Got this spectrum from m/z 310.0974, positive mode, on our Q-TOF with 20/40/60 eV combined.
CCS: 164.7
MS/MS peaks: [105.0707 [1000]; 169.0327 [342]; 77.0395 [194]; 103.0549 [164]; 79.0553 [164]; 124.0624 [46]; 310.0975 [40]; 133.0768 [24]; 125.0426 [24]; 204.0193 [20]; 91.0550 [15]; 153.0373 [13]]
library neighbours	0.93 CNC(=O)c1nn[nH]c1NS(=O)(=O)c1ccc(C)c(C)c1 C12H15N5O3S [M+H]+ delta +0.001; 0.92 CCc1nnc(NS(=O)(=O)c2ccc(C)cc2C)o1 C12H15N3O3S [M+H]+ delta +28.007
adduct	[M+H]+
formula	C12H15N5O3S
fragments	169.0327 C8H9O2S+; 124.0624 C4H6N5+; 105.0707 C8H9+; 103.0549 C8H7+; 77.0395 C6H5+
diagnostic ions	77.0395 = phenyl
rdbe	8
smiles	CNC(=O)c1nn[nH]c1NS(=O)(=O)c1ccc(C)cc1C
